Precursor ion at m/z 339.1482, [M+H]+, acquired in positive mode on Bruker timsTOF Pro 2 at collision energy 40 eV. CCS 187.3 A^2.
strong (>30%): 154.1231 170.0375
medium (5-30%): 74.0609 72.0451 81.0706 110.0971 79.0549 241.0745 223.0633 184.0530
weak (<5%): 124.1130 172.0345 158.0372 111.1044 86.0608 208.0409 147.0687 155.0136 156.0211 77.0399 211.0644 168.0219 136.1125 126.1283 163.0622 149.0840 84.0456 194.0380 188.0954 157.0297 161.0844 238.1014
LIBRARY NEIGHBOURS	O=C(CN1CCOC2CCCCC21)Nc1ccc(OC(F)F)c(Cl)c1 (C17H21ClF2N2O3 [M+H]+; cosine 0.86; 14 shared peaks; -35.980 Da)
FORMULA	C17H23ClN2O3
SMILES	COc1ccc(NC(=O)CN2CCOC3(CCCC3)C2)cc1Cl
NAME	N-(3-chloro-4-methoxyphenyl)-2-{6-oxa-9-azaspiro[4.5]decan-9-yl}acetamide
